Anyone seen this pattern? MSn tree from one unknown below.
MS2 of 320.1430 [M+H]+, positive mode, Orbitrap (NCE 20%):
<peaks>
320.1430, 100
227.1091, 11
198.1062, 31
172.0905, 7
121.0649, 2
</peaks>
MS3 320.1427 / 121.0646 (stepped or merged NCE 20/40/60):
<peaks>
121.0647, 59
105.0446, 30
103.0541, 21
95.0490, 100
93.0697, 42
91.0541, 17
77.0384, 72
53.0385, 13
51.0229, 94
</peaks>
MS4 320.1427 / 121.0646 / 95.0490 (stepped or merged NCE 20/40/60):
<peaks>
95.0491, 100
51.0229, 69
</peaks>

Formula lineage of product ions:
C16H22N3O2S+, minus C8H13N3OS gives C8H9O+, minus C2H2 gives C6H7O+
Molecular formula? C16H21N3O2S. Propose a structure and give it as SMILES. CC(Oc1ccccc1)C(=O)Nc1nnc(CC(C)(C)C)s1.
